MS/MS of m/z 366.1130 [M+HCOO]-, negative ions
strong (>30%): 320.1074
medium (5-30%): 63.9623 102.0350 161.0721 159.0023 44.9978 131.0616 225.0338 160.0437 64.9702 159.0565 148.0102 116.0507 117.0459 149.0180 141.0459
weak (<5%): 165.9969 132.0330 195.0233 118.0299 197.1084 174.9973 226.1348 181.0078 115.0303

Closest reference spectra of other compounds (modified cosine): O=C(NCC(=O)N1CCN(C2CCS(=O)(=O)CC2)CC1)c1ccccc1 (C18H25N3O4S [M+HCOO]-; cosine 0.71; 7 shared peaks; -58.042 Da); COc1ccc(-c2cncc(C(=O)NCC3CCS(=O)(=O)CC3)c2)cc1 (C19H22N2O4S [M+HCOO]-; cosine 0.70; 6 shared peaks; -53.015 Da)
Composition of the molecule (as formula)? C15H19N3O3S
Precursor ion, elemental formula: C16H20N3O5S-
What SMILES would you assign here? N#Cc1ccc(S(=O)(=O)N2CCCC3CC32)c(NCCO)c1
MS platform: Orbitrap ID-X, MSn scans merged into one pseudo-MS2
Which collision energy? stepped or merged NCE 15/20/40/60
